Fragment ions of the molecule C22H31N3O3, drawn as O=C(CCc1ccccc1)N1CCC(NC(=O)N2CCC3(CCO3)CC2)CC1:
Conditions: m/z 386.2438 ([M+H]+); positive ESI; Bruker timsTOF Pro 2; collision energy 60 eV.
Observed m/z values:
big peaks [30-100%]: [77.0390 / 84.0812 / 91.0548 / 93.0702 / 105.0703 / 127.0873]
mid-size peaks [5-30%]: [79.0546 / 81.0702 / 82.0655 / 95.0494 / 124.0766 / 126.0551]
Collision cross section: 186.2
